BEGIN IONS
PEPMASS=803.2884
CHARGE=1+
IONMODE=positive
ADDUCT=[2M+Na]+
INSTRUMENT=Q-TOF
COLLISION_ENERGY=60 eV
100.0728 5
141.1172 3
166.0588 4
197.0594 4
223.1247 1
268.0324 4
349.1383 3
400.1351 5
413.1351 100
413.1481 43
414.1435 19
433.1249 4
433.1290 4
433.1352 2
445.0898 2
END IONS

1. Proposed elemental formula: C19H20F2N4O3
2. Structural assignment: c1(F)c(F)ccc2[nH]c(C(=O)N3CCC(N4C(=O)OC5CNCC54)CC3)cc12
